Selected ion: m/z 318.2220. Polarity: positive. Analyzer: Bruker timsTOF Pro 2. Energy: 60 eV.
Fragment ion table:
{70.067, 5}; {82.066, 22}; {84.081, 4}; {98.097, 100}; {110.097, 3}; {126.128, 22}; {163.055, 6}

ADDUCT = [M+H]+
FORMULA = C15H31N3O2S
SMILES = N(C(C)C)S(=O)(=O)C1CCN(CCCN2CCCCC2)C1
